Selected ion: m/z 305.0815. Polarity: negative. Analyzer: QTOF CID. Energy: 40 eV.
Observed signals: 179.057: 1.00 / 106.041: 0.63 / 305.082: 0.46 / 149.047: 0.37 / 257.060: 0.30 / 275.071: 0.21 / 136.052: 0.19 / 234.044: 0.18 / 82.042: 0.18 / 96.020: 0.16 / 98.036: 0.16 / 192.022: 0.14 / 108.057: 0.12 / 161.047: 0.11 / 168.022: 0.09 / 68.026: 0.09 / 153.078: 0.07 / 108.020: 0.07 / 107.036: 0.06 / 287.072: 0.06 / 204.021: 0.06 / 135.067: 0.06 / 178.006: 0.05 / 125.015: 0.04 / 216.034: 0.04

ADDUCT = [M-H]-
NEUTRAL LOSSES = CH2O (formaldehyde) to 275.071
FORMULA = C14H15ClN4O2
GROUPS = amide, benzene ring, aryl chloride
NAME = 5-chloro-2-methyl-N-[(2R,3S)-2-(1H-1,2,4-triazol-5-yl)oxolan-3-yl]benzamide
SMILES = c1n[nH]c(C2OCCC2NC(=O)c2cc(Cl)ccc2C)n1
